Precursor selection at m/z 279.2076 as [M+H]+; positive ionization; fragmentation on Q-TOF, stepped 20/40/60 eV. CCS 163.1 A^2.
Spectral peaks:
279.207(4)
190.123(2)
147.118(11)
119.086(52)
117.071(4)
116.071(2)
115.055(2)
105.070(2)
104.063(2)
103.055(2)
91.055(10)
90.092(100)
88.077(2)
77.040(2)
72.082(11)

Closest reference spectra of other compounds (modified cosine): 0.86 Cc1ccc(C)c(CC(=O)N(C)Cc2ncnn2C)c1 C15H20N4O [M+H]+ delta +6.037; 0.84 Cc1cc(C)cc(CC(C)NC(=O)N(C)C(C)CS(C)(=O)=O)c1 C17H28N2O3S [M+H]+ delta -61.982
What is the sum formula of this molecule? C16H26N2O2
Main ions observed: 147.118 C11H15+; 119.086 C9H11+; 91.055 C7H7+; 90.092 C4H12NO+; 72.082 C4H10N+
Which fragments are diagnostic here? 91.055 = benzyl/tropylium
Deduced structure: C(C)N(CCO)C(=O)NC(C)Cc1ccc(C)cc1C
